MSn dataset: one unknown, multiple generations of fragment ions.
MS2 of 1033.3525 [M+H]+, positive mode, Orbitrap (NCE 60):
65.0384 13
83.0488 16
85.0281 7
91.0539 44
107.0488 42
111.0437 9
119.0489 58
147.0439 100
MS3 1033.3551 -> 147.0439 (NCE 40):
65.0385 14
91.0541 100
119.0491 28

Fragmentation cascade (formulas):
C49H61O24+ -(C40H54O22)-> C9H7O2+
FORMULA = C49H60O24
CLASS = Phenylpropanoids and polyketides > Flavonoids > Flavonoid glycosides
SMILES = CC(=O)OC1C(OC2C(C)OC(Oc3cc(O)c(C4OCC(O)C(O)C4OC4OC(C)C(O)C(O)C4O)c(O)c3C(=O)CCc3ccc(O)cc3)C(OC(=O)C=Cc3ccc(O)cc3)C2O)OC(C)C(O)C1O
